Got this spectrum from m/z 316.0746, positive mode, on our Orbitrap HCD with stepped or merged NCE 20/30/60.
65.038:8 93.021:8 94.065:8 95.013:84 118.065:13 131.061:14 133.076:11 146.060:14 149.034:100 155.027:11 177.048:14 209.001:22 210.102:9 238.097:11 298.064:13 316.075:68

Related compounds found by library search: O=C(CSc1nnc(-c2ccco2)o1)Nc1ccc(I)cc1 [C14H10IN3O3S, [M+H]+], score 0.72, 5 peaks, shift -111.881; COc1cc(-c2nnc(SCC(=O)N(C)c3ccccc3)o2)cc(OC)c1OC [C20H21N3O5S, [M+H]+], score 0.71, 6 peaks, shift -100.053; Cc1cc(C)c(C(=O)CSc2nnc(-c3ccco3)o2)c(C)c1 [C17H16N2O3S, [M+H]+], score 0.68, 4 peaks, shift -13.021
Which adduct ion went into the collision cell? [M+H]+
Monoisotopic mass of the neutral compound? 315.0678
Which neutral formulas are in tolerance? C10H20Cl2N3O2P (+1.0 ppm), C15H13N3O3S (-1.4 ppm), C9H12F3N3O6 (-1.6 ppm); 33 CHNOPSFCl formulas within 5 ppm
Deduce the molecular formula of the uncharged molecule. C15H13N3O3S
Annotated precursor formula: C15H14N3O3S+
Rings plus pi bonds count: 11
Inferred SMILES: Cc1ccccc1NC(=O)CSc1nnc(-c2ccco2)o1
